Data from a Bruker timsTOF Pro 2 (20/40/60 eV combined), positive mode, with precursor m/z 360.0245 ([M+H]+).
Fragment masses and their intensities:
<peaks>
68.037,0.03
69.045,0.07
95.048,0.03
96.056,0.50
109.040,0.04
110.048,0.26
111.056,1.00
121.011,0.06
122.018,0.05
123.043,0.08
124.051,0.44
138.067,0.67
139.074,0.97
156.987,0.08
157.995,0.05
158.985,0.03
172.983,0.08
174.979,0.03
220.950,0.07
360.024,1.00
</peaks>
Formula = C13H14ClN3O3S2
Smiles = COc1cnc(N(C)S(=O)(=O)c2ccc(SC)c(Cl)c2)nc1
